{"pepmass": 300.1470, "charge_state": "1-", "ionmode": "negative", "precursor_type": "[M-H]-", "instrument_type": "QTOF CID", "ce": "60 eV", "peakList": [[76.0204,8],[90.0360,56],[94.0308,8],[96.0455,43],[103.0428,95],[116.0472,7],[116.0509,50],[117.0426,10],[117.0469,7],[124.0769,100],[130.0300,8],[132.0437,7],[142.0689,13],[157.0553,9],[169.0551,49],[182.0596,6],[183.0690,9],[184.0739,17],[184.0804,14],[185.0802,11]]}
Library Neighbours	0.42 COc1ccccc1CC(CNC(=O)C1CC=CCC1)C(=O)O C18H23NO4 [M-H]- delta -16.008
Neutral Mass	301.1539
Formula	C15H19N5O2
Groups	amide; methoxy; benzene ring
Smiles	[nH]1nnnc1-c1ccc(NC(=O)C2(CCOC)CCC2)cc1
